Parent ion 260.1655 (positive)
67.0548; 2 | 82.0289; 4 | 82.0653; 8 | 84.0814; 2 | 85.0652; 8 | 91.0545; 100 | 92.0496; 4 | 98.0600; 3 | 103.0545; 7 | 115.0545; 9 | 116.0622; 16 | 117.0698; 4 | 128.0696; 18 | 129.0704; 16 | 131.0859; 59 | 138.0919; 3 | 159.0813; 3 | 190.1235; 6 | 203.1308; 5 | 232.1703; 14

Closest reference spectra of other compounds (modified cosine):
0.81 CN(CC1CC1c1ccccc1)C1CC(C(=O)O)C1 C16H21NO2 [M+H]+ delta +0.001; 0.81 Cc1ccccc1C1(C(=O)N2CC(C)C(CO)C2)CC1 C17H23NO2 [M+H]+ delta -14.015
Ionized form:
[M+H]+
Deduce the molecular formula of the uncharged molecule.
C16H21NO2
Are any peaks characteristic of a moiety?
91.0545 = benzyl/tropylium
Note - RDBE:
7
What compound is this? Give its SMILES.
O=C(N1CCC(CO)C1)C1(Cc2ccccc2)CC1
Which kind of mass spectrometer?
Bruker timsTOF Pro 2
Which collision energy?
40 eV
CCS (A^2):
157.8
